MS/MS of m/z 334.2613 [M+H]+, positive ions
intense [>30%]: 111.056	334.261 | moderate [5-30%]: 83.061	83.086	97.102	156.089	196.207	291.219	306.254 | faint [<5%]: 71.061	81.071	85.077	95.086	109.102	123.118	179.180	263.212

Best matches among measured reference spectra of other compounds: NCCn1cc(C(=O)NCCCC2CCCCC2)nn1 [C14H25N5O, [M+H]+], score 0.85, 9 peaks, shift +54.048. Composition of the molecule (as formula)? C18H31N5O. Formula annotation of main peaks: 196.207 C13H26N+; 156.089 C5H10N5O+; 97.102 C7H13+. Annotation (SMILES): NCCn1cc(C(=O)NCC2(C3CCCCC3)CCCCC2)nn1. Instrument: Bruker timsTOF Pro 2. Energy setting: 20/40/60 eV combined. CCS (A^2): 189.1.
